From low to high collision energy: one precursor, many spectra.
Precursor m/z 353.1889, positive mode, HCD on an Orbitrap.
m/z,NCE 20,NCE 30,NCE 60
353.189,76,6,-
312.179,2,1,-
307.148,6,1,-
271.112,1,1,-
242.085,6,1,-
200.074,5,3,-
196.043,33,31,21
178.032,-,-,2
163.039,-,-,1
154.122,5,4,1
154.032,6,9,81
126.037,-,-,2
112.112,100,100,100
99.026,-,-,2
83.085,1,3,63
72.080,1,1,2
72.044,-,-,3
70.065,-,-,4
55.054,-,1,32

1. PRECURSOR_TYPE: [M+H]+
2. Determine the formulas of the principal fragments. 196.043 C9H10NO2S+; 154.032 C7H8NOS+; 112.112 C7H14N+; 83.085 C6H11+; 55.054 C4H7+
3. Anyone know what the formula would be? C18H28N2O3S
4. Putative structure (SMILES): CCOC(=O)c1cc(CC)sc1NC(=O)CCNC1CCCCC1
5. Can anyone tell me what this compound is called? ethyl 2-[3-(cyclohexylamino)propanoylamino]-5-ethylthiophene-3-carboxylate
